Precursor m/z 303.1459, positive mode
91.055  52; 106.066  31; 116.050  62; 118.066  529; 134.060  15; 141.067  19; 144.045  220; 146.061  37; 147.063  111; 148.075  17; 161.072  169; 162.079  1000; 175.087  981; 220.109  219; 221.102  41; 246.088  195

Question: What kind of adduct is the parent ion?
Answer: [M+H]+
Question: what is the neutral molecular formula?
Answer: C15H18N4O3
Question: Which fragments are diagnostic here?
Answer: 91.055 = benzyl/tropylium
Question: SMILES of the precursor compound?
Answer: CN1Cc2c(NCC(=O)NC(=O)NC3CC3)cccc2C1=O
Question: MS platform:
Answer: Bruker timsTOF Pro 2
Question: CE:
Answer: 40 eV
Question: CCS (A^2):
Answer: 176.6
